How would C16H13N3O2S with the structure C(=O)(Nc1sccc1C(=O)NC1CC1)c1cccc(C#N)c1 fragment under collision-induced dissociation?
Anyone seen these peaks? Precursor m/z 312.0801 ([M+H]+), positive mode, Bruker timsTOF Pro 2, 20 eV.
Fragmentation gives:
130.0297 = 8
255.0232 = 100
257.0198 = 8
CCS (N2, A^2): 177.2
